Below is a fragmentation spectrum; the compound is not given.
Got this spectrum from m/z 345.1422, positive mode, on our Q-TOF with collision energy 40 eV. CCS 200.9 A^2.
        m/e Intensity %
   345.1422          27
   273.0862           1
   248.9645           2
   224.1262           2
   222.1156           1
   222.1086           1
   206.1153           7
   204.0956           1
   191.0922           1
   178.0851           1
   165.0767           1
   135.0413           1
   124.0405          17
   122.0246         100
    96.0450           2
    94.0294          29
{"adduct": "[M+H]+", "neutral_mass": "344.1348", "formula": "C16H19F3N2O3", "rdbe": "7", "smiles": "O=C(c1cncc(O)c1)N1CCC(C(F)(F)F)C2(CCOCC2)C1", "name": "5-[5-(trifluoromethyl)-9-oxa-2-azaspiro[5.5]undecane-2-carbonyl]pyridin-3-ol"}
